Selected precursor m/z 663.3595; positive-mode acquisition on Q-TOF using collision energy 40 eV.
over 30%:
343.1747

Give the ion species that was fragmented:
[2M+Na]+
Formula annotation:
C16H24N4O3
